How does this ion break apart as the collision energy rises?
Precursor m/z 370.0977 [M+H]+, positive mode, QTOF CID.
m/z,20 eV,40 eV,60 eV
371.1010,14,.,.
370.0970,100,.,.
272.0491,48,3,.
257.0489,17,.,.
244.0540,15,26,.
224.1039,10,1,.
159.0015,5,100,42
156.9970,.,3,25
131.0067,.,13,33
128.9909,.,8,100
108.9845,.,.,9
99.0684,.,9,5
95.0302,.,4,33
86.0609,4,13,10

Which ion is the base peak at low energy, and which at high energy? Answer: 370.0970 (C16H18ClFN3O4+) and 128.9909 (C6H3ClF+), respectively.
What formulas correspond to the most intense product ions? 272.0491 C12H12ClFNO3+, 244.0540 C11H12ClFNO2+, 159.0015 C7H5ClFO+, 131.0067 C6H5ClF+, 128.9909 C6H3ClF+, 95.0302 C6H4F+, 86.0609 C4H8NO+
What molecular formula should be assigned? C16H17ClFN3O4
Deduced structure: CCc1nnc(C2CC(O)CN2C(=O)COc2ccc(F)c(Cl)c2)o1
